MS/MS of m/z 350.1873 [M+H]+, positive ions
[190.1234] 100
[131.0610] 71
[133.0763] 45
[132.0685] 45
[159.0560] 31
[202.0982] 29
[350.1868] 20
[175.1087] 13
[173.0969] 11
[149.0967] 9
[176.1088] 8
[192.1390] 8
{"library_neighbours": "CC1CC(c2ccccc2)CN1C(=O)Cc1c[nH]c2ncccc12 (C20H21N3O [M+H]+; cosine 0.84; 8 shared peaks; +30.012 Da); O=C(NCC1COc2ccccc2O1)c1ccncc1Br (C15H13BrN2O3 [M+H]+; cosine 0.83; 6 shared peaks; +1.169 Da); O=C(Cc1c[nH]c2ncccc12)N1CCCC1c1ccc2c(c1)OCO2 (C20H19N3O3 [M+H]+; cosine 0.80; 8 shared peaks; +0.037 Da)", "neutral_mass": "349.1790", "candidate_formulas": "C15H29Cl2N5 (+0.1 ppm), C12H25FN7O2P (+2.5 ppm), C21H23N3O2 (+2.9 ppm), C16H24ClN7 (+5.3 ppm); 38 CHNOPSFCl formulas within 10 ppm", "formula": "C21H23N3O2", "fragments": "190.1234 C12H16NO+, 159.0560 C9H7N2O+, 133.0763 C8H9N2+, 132.0685 C8H8N2+, 131.0610 C8H7N2+", "name": "1-(6-methoxy-1,3-dimethyl-1,2,3,4-tetrahydroisoquinolin-2-yl)-2-{1H-pyrrolo[2,3-b]pyridin-3-yl}ethan-1-one", "smiles": "COc1ccc2c(c1)CC(C)N(C(=O)Cc1c[nH]c3ncccc13)C2C", "instrument": "Bruker timsTOF Pro 2", "collision_energy": "40 eV", "ccs": "194.2"}
